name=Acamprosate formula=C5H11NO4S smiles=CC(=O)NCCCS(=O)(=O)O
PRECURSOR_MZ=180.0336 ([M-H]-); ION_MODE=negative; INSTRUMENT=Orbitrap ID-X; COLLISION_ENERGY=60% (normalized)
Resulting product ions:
[58.0294,3] = C2H4NO- | [79.9569,100] = O3S- | [80.9647,6] = HO3S-
